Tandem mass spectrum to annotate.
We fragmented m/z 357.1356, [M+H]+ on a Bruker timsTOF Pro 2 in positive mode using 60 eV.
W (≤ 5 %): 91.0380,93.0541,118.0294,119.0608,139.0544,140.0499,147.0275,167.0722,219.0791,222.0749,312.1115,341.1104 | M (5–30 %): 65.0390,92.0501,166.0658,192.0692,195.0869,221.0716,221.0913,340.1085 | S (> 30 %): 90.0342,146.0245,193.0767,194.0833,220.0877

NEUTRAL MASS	356.1273
PRECURSOR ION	C21H17N4O2+
FORMULA	C21H16N4O2
RDBE	16
SMILES	NC(=O)c1ccccc1NC(=O)c1ccc(-n2cnc3ccccc32)cc1
NAME	4-(1H-1,3-benzodiazol-1-yl)-N-(2-carbamoylphenyl)benzamide
